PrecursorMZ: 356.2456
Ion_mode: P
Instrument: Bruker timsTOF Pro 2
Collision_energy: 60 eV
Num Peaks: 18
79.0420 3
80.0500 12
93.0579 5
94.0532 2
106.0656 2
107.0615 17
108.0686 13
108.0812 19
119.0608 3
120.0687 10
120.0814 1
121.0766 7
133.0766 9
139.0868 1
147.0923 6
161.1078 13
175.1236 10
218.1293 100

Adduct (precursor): [M+H]+
Exact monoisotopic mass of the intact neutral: 355.2372
Elemental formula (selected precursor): C20H30N5O+
Main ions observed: 218.1293 C12H16N3O+; 161.1078 C10H13N2+; 108.0812 C7H10N+; 108.0686 C6H8N2+; 107.0615 C6H7N2+
Can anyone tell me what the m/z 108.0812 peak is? C7H10N+
Precursor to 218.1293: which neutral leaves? C8H14N2
Formula: C20H29N5O
Ring/double-bond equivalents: 9
Groups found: aniline nitrogen; urea; pyridine; piperidine
Deduced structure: CCn1ccc(CN(C)C(=O)NCC2CCN(c3ccncc3)CC2)c1
